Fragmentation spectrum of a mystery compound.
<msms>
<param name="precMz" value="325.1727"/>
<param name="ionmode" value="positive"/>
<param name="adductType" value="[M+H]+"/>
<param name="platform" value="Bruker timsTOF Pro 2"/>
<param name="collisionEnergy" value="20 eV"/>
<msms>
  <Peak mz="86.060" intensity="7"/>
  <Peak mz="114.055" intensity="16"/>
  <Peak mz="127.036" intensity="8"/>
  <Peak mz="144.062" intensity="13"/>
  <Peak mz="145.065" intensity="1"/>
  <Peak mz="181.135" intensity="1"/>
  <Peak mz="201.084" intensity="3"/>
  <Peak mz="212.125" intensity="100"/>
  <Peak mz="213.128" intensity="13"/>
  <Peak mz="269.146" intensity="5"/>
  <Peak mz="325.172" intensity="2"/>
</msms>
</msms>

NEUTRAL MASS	324.1649
FRAGMENTS	212.125 C12H16F2N+, 144.062 C7H8F2N+, 114.055 C5H8NO2+
FORMULA	C17H22F2N2O2
SMILES	C1CCCC1N(Cc1cc(F)ccc1F)C(=O)CNC(=O)CC
